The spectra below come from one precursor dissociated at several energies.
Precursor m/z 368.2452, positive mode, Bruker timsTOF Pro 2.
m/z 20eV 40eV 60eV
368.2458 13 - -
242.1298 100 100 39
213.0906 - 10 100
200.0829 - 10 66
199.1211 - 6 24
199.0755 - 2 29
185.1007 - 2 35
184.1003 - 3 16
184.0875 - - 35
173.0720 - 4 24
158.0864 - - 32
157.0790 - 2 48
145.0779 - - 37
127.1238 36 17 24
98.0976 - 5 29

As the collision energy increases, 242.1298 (C14H16N3O+) gives way to 213.0906 (C12H11N3O+) as the dominant ion.
{"adduct": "[M+H]+", "fragments": "242.1298 C14H16N3O+, 213.0906 C12H11N3O+, 200.0829 C11H10N3O+, 199.0755 C11H9N3O+, 184.1003 C12H12N2+, 184.0875 C11H10N3+, 158.0864 C10H10N2+, 127.1238 C7H15N2+", "formula": "C21H29N5O", "smiles": "CCCc1c(NC(=O)N2CCN(C3CC3)CC2)cnn1-c1cccc(C)c1"}
